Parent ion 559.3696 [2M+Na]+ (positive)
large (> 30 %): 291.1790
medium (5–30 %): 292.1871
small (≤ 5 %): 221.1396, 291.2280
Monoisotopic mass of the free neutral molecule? 268.1899. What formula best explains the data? C13H24N4O2. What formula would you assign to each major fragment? 291.1790 C13H24N4NaO2+. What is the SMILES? O=C(Nc1cnn(CC(C)C)c1)N(CCO)C(C)C. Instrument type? Bruker timsTOF Pro 2. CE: 20 eV. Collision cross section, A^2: 238.1.
